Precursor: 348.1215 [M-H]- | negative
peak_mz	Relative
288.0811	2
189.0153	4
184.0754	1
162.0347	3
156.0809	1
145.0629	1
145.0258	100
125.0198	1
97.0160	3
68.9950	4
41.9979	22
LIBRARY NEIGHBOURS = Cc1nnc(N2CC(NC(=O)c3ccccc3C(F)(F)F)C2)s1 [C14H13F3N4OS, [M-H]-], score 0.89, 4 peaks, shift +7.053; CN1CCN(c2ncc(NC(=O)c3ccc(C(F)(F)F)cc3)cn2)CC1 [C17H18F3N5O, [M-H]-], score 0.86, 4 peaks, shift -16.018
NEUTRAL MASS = 349.1290
FORMULA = C19H18F3NO2
FRAGMENTS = 41.9979 CNO-
DIAGNOSTIC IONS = 41.9979 = cyanate
SMILES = O=C(NCC1(O)CCc2ccccc2C1)c1ccccc1C(F)(F)F
INSTRUMENT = Orbitrap ID-X
COLLISION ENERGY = NCE 60
